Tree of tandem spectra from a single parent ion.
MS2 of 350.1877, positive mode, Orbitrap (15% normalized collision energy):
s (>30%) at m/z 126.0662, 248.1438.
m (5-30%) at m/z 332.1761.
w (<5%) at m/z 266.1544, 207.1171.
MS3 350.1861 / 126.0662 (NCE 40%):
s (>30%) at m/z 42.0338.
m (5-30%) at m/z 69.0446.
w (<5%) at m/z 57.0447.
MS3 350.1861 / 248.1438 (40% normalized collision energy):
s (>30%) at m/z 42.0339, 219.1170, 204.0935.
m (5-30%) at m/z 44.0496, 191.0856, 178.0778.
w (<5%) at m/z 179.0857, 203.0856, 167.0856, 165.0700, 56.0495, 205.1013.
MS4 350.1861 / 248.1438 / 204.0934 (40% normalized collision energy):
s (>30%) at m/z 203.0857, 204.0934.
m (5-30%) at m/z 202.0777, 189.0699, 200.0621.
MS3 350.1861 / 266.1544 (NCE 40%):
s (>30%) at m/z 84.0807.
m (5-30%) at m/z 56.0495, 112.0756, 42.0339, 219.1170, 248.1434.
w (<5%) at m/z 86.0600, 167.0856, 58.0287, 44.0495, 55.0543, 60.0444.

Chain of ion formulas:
C21H24N3O2+, minus C16H16O gives C5H8N3O+
C21H24N3O2+, minus C3H6N2O2 gives C18H18N+, minus C2H6N gives C16H12+
C21H24N3O2+, minus C3H4N2O gives C18H20NO+
Adduct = [M+H]+
Formula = C21H23N3O2
Name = 4-{[1,1'-biphenyl]-4-yl}-1-[(3-methyl-1,2,4-oxadiazol-5-yl)methyl]piperidin-4-ol
Smiles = C1CN(Cc2nc(C)no2)CCC1(O)c1ccc(-c2ccccc2)cc1
